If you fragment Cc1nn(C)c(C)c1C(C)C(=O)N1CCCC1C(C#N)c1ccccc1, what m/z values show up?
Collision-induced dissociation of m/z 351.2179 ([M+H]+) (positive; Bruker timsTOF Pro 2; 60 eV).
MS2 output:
# >30%
137.1078 [C8H13N2+] 82.0653 [C5H8N+]
# 5-30%
123.0919 [C7H11N2+] 96.0811 [C6H10N+] 122.0844 [C7H10N2+] 97.0884 [C6H11N+]
# <5%
81.0573 [C5H7N+] 80.0496 [C5H6N+]
